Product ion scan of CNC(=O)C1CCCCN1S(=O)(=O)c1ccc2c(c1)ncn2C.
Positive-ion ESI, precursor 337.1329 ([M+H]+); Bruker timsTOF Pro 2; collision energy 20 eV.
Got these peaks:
M/Z: 278.0966 337.1334 84.0818 195.0232
relative abundance: 1.00 0.19 0.13 0.09
label: [C13H16N3O2S+] [C15H21N4O3S+] [C5H10N+] [C8H7N2O2S+]
